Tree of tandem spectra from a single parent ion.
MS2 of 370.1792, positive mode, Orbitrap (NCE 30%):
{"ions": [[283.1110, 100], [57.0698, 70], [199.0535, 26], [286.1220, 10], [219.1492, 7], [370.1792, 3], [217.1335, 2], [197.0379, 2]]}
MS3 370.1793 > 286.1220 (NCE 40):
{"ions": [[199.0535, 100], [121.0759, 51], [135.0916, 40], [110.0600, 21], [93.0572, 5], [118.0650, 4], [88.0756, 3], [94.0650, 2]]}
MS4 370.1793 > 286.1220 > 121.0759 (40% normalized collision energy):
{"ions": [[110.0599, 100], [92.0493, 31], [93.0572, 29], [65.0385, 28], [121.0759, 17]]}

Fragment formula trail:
C17H28N3O4S+ -(C5H8O)-> C12H20N3O3S+ -(C5H11NO3S)-> C7H9N2+
Adduct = [M+H]+
Formula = C17H27N3O4S
Smiles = CC(C)(C)C(=O)N(CCS(=O)(=O)N1CCOCC1)Cc1ccccn1
